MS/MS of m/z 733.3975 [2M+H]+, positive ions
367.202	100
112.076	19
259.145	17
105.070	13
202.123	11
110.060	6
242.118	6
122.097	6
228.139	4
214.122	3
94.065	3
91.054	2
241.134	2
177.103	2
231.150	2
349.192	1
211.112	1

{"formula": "C22H26N2O3", "smiles": "O=C(NCc1cccc(COCc2ccccc2)c1)C1CC2OCCC2N1", "name": "rac-(3aR,5R,6aR)-N-({3-[(benzyloxy)methyl]phenyl}methyl)-hexahydro-2H-furo[3,2-b]pyrrole-5-carboxamide", "instrument": "Bruker timsTOF Pro 2", "collision_energy": "stepped 20/40/60 eV", "ccs": "258.8"}
